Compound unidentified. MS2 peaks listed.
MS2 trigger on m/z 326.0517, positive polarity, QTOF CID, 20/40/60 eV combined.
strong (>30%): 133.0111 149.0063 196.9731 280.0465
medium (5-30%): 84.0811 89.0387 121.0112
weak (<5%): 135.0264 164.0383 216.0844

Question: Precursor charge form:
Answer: [M+H]+
Question: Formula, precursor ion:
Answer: C14H16NO4S2+
Question: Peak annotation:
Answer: 280.0465 C13H14NO2S2+; 196.9731 C8H5O2S2+; 133.0111 C8H5S+; 84.0811 C5H10N+
Question: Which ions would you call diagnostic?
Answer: 84.0811 = tetrahydropyridinium (piperidine type)
Question: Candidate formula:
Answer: C14H15NO4S2
Question: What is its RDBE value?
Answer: 8
Question: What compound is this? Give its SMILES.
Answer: O=C(O)C1CCCCN1S(=O)(=O)c1csc2ccccc12
